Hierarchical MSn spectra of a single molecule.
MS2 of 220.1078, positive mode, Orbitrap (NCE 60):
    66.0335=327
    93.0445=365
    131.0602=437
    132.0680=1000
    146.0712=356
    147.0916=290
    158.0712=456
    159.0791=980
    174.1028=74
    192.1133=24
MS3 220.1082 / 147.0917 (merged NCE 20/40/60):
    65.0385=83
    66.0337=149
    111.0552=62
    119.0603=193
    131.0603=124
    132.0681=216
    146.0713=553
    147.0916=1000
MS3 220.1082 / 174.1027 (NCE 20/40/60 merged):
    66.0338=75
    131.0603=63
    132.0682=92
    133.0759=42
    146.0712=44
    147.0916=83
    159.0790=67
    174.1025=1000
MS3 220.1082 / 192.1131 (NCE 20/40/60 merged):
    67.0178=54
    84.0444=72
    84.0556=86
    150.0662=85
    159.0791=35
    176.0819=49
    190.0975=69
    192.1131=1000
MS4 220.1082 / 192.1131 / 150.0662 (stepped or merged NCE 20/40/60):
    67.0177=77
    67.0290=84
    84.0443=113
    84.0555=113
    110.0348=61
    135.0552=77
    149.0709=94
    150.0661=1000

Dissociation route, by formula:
C11H14N3O2+, minus CH2O2 gives C10H12N3+
C11H14N3O2+, minus CO gives C10H14N3O+, minus C3H6 gives C7H8N3O+
{"adduct": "[M+H]+", "formula": "C11H13N3O2", "smiles": "Cc1cc(C(=O)O)nc2c(C(C)C)cnn12"}
